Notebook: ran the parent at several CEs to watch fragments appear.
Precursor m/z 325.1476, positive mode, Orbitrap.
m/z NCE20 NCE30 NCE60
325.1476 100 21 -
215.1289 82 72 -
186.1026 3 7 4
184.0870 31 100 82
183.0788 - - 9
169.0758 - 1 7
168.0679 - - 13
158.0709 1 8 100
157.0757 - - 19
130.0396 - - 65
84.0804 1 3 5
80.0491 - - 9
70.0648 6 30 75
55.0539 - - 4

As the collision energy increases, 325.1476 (C18H21N4S+) gives way to 158.0709 (C9H8N3+) as the dominant ion.
Q: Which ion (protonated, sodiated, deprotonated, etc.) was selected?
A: [M+H]+
Q: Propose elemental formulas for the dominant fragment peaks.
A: 215.1289 C12H15N4+, 184.0870 C11H10N3+, 168.0679 C11H8N2+, 158.0709 C9H8N3+, 157.0757 C10H9N2+, 130.0396 C7H4N3+, 70.0648 C4H8N+
Q: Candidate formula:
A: C18H20N4S
Q: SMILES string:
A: N#Cc1ncccc1N1CCC(N2CCc3sccc3C2)CC1
